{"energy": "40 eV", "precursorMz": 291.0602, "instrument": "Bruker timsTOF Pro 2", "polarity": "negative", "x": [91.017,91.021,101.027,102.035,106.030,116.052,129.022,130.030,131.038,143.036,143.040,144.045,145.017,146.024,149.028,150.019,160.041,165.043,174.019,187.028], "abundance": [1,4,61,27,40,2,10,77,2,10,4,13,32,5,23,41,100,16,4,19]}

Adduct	[M-H]-
Formula	C11H11F3N2O4
Smiles	COC(=O)c1ccc(NC(N)=O)c(OCC(F)(F)F)c1
